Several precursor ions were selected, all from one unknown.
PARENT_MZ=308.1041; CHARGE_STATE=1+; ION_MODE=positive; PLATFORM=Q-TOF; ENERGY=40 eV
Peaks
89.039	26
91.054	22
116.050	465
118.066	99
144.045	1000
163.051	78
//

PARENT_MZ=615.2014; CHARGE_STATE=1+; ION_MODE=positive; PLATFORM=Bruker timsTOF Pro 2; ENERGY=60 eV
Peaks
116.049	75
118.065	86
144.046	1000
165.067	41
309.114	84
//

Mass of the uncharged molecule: 307.0968 from 308.1041 as [M+H]+, 307.0971 from 615.2014 as [2M+H]+.
Formula	C17H13N3O3
Fragments	from the [2M+H]+ precursor, 165.067 C8H9N2O2+; 144.046 C9H6NO+; 118.065 C8H8N+; 116.049 C8H6N+
Smiles	Cn1c(=O)oc2cc(NC(=O)c3ccc4cc[nH]c4c3)ccc21
